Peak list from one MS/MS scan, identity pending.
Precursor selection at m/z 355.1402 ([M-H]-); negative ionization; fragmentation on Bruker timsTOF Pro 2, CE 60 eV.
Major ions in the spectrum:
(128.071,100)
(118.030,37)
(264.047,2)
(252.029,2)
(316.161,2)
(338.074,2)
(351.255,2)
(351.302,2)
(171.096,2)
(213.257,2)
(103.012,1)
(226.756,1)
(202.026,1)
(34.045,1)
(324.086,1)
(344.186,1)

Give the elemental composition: C18H20N4O4. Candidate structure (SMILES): Cc1cc(C(=O)Nc2ccc(C(=O)N3CCC(C(=O)O)CC3)cc2)n[nH]1.
